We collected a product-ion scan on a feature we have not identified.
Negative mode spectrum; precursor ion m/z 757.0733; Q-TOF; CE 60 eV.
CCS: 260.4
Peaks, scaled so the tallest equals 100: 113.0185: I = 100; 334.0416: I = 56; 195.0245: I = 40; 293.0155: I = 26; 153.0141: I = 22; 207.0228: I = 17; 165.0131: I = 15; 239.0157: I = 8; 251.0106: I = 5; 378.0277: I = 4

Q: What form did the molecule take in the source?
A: [2M-H]-
Q: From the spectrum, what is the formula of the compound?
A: C16H14ClN3O4S
Q: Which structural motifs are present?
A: carboxylic acid; amide; lactam; benzene ring; thiazole; aryl chloride
Q: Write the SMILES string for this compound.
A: c1(CNC(=O)C2CC(=O)N(c3ccccc3Cl)C2)nc(C(=O)O)cs1
Q: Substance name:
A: 2-({[1-(2-chlorophenyl)-5-oxopyrrolidin-3-yl]formamido}methyl)-1,3-thiazole-4-carboxylic acid
